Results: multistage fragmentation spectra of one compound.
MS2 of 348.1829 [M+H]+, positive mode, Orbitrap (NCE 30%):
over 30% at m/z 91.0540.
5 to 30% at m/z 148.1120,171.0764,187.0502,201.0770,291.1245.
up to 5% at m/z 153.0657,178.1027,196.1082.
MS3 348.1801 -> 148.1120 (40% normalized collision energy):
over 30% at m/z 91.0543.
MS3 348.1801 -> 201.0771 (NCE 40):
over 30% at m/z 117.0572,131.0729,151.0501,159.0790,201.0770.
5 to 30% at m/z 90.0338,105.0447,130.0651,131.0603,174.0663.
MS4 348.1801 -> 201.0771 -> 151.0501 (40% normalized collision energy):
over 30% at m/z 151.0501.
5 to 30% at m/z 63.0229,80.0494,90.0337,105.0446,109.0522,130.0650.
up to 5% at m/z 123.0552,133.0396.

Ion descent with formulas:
C20H22N5O+ -(C10H8N4O)-> C10H14N+
C20H22N5O+ -(C10H13N)-> C10H9N4O+
FORMULA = C20H21N5O
SMILES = c1cccc(CN(C(=O)NCc2ccnc(-n3cccn3)c2)C2CC2)c1
